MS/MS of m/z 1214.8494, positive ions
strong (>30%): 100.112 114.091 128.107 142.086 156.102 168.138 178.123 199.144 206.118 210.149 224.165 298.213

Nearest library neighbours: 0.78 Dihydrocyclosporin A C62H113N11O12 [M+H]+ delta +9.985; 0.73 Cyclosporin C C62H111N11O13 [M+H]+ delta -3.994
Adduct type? [M+H]+
Monoisotopic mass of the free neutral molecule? 1213.8414
Which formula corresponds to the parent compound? C63H111N11O12
What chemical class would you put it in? Peptidomimetics / Peptoid-peptide hybrids
SMILES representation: C=CC=CCC(C)C(O)C1C(=O)NC(CC)C(=O)N(C)CC(=O)N(C)C(CC(C)C)C(=O)NC(C(C)C)C(=O)N(C)C(CC(C)C)C(=O)NC(C)C(=O)NC(C)C(=O)N(C)C(CC(C)C)C(=O)N(C)C(CC(C)C)C(=O)N(C)C(C(C)C)C(=O)N1C
Which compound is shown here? Voclosporin
Instrument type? Orbitrap ID-X, MSn scans merged into one pseudo-MS2
CE: merged NCE 20/30/40/60
